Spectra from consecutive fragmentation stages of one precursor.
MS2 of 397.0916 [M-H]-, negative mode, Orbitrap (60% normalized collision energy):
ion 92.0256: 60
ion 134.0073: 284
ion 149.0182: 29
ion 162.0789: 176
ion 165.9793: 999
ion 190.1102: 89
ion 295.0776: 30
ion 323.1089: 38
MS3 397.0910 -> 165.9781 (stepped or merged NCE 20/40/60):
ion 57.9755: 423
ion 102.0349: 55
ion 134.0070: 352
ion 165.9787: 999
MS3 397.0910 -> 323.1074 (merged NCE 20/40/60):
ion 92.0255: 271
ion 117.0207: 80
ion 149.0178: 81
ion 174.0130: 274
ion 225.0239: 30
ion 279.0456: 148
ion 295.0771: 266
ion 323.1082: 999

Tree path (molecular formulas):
C18H17N6OS2- -(C11H13N5O)-> C7H4NS2-
- Proposed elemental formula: C18H18N6OS2
- Best-matching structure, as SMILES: CCN(CC)c1ncc(C#N)c(NC(=O)CSc2nc3ccccc3s2)n1
